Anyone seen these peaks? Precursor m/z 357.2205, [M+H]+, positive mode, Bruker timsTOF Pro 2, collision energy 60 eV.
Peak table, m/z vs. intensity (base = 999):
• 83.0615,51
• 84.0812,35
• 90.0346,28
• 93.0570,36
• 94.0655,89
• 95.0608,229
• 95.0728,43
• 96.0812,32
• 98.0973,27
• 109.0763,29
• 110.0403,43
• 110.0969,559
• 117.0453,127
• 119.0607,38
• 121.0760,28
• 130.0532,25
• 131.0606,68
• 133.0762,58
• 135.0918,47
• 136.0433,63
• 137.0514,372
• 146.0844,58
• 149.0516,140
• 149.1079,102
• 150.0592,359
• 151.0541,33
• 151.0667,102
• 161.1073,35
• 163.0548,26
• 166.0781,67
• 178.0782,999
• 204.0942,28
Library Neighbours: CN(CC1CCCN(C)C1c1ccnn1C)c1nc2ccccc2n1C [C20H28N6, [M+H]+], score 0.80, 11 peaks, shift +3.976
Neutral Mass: 356.2125
Candidate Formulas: C19H25FN6 (+2.1 ppm), C13H27F3N6O2 (-4.3 ppm), C17H35Cl2FN2 (-8.2 ppm); 39 CHNOPSFCl formulas within 10 ppm
Formula: C19H25FN6
Groups: tertiary amine; benzene ring; piperidine; imidazole; pyrazole; aryl fluoride
Smiles: CN1CCCC(CNc2nc3c(F)cccc3n2C)C1c1ccnn1C
